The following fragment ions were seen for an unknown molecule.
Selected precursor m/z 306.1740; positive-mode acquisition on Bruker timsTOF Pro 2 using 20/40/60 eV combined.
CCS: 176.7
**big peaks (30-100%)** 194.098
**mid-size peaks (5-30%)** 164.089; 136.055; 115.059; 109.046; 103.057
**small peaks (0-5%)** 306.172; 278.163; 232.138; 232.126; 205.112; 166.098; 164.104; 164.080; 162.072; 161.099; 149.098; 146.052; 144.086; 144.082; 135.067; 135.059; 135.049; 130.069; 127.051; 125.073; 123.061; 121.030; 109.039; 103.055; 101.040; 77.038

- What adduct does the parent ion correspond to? [M+H]+
- What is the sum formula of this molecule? C15H20FN5O
- Structural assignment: CCCn1nnnc1CN1CCOC(c2ccc(F)cc2)C1
